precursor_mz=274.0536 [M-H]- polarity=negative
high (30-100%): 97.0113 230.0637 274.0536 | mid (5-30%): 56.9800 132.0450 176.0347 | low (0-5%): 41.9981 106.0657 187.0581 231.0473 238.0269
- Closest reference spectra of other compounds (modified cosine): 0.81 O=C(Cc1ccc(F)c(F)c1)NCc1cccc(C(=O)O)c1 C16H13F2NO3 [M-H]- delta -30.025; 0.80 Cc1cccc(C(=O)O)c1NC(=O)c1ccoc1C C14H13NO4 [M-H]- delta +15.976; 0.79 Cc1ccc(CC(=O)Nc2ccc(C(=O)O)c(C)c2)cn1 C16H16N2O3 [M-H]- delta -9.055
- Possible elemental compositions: C15H6FN5 (+0.6 ppm), C8H16Cl2FN3O2 (+1.9 ppm), C14H13NO3S (-2.7 ppm), C6H12ClF2N5O3 (+4.4 ppm); 15 CHNOPSFCl formulas within 5 ppm
- Neutral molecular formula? C14H13NO3S
- Neutral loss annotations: CO2 (carbon dioxide) to 230.0637
- how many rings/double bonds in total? 9
- SMILES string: Cc1cc(NC(=O)c2cscc2C)ccc1C(=O)O
- Which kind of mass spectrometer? Orbitrap ID-X
- Which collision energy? NCE 20/30/60 merged
